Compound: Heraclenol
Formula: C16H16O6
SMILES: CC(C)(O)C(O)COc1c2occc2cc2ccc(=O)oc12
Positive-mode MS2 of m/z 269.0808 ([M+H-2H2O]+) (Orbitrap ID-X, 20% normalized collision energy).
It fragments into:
over 30%: 201.0184 [C11H5O4+] 203.0341 [C11H7O4+] 227.0704 [C14H11O3+] 269.0810 [C16H13O4+]
5 to 30%: 67.0542 [C5H7+] 157.0285 [C10H5O2+] 173.0236 [C10H5O3+] 185.0235 [C11H5O3+] 199.0392 [C12H7O3+] 199.0755 241.0862 [C15H13O3+]
up to 5%: 83.0490 [C5H7O+] 187.0391 [C11H7O3+] 213.0550 [C13H9O3+] 223.0758 [C15H11O2+] 251.0704 [C16H11O3+]
